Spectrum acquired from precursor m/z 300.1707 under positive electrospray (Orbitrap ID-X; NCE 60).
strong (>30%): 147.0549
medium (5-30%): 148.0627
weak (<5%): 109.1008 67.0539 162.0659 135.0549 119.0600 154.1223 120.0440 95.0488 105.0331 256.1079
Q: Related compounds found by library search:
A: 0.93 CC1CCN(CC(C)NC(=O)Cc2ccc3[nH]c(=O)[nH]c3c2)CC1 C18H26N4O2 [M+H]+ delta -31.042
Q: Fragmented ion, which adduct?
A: [M+H]+
Q: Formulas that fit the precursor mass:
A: C17H21N3O2 (+0.2 ppm), C8H23FN7O2P (-0.2 ppm), C10H21N9S (-2.1 ppm), C12H21F4N3O (+4.5 ppm); 11 CHNOPSFCl formulas within 5 ppm
Q: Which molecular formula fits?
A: C17H21N3O2
Q: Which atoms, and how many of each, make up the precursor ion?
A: C17H22N3O2+
Q: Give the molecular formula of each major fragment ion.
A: 162.0659 C8H8N3O+; 148.0627 C8H8N2O+; 147.0549 C8H7N2O+; 109.1008 C8H13+; 67.0539 C5H7+
Q: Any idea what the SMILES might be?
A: CC1(C(=O)NCc2ccc3oc(N)nc3c2)CC2CCC1C2
